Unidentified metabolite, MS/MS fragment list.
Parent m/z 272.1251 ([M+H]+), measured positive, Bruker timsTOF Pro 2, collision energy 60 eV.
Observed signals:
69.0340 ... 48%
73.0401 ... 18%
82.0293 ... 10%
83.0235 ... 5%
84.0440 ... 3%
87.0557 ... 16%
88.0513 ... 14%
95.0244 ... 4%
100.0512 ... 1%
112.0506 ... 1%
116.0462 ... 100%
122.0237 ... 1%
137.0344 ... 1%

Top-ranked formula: C11H17N3O5
SMILES: CCOC1COCC1NC(=O)Cn1nc(C)oc1=O
